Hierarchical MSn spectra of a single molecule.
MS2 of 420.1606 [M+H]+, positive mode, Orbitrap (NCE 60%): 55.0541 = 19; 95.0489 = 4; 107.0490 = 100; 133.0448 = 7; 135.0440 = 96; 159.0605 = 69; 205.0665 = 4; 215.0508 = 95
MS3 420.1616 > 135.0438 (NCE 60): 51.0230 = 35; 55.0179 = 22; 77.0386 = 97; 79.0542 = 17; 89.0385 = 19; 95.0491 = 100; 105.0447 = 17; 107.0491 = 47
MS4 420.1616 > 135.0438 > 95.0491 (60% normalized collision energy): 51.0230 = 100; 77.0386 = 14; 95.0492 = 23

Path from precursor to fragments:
C25H23FNO4+ -(C17H16FNO2)-> C8H7O2+ -(C2O)-> C6H7O+
FORMULA	C25H22FNO4
SMILES	O=C(O)c1ccc(CN(CC2CC2)C(=O)c2ccc(Oc3ccccc3F)cc2)cc1
